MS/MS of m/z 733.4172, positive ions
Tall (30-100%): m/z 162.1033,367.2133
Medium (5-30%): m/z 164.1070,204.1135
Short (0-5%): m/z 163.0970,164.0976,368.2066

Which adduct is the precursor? [2M+H]+
Suggest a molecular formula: C21H26N4O2
Give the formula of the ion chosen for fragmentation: C42H53N8O4+
What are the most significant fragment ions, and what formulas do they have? 367.2133 C21H27N4O2+, 204.1135 C11H14N3O+, 164.1070 C10H14NO+, 162.1033 C9H12N3+
Structure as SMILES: COc1ccc2c(c1)CCCN2C(=O)CCc1c(C)nn(CCC#N)c1C
Instrument: Bruker timsTOF Pro 2
Energy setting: 20/40/60 eV combined
Collision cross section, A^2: 268.7
